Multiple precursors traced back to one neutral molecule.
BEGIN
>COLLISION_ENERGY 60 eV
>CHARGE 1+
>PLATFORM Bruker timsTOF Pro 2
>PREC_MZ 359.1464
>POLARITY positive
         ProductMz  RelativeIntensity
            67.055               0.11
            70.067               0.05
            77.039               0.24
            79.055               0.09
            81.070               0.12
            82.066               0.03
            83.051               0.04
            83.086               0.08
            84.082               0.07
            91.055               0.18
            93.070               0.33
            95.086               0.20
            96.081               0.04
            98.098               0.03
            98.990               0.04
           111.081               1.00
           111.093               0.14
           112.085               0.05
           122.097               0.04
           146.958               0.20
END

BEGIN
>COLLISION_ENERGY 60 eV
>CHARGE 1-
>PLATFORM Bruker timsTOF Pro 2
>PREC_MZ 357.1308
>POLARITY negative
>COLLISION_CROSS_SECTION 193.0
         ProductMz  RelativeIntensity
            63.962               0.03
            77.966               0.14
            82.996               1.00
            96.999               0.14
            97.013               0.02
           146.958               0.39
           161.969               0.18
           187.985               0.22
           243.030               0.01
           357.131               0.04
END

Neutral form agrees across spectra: 358.1391 from 359.1464 as [M+H]+, 358.1381 from 357.1308 as [M-H]-.
Q: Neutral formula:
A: C16H26N2O3S2
Q: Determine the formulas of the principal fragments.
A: from the [M-H]- precursor, 187.985 C6H6NO2S2-, 161.969 C4H4NO2S2-, 146.958 C4H3O2S2-, 82.996 C4H3S-, 77.966 NO2S-
Q: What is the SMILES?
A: CC1CC(CN2CCC(NS(=O)(=O)c3cccs3)CC2)CCO1
